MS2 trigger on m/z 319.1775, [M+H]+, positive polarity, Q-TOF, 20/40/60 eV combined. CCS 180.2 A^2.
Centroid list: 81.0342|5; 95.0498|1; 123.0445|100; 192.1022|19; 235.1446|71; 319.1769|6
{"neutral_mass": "318.1692", "precursor_ion": "C16H23N4O3+", "fragments": "235.1446 C13H19N2O2+; 192.1022 C11H14NO2+; 123.0445 C7H7O2+; 81.0342 C5H5O+", "formula": "C16H22N4O3", "rdbe": "8", "groups": "amide, tertiary amine, piperidine, furan", "smiles": "Cc1cc(C(=O)NC2CCN(Cc3nnc(C)o3)CC2)c(C)o1"}
